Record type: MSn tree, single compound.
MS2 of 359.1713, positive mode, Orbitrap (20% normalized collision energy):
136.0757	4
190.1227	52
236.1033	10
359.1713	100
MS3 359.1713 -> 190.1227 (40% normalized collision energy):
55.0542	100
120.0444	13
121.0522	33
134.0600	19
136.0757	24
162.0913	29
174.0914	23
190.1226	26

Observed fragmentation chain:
C18H23N4O4+ -(C6H7N3O3)-> C12H16NO+
- What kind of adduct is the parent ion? [M+H]+
- Give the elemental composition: C18H22N4O4
- Can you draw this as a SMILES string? COc1ccccc1N1CCC(NC(=O)c2cn(C)c(=O)[nH]c2=O)CC1
